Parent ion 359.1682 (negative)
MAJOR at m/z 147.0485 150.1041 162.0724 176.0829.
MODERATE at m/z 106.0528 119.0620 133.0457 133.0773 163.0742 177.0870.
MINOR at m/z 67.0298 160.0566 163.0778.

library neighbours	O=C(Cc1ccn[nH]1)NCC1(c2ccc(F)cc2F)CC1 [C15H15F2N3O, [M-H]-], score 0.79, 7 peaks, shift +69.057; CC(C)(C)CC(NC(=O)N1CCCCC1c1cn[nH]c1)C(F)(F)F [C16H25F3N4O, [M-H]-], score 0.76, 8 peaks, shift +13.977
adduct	[M-H]-
candidate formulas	C19H22F2N4O (-1.9 ppm), C22H26F2S (+8.7 ppm), C12H25N8O3P (-9.0 ppm), C13H25ClN8O2 (-9.5 ppm); 62 CHNOPSFCl formulas within 10 ppm
formula	C19H22F2N4O
smiles	O=C(NCC1(c2ccc(F)cc2F)CC1)N1CCCCC1c1cn[nH]c1
instrument	Bruker timsTOF Pro 2
collision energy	40 eV
ccs	181.5
